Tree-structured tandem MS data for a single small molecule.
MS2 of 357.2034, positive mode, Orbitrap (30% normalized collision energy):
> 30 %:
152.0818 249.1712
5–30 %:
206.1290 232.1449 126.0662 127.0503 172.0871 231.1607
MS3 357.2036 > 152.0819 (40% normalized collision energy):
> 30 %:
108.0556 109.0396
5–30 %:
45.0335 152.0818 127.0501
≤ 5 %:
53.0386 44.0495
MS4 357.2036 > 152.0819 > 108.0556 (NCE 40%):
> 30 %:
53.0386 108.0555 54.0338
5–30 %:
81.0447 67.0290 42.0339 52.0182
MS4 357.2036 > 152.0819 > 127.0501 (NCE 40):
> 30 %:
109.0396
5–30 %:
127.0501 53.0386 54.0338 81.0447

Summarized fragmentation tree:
C18H25N6O2+ -(C11H15N3O)-> C7H10N3O+ -(C2H4O)-> C5H6N3+
Adduct	[M+H]+
Formula	C18H24N6O2
Smiles	c1(C)cn[nH]c1C(=O)N1CCN(C(=O)c2[nH]ncc2C)C2CCCCC21
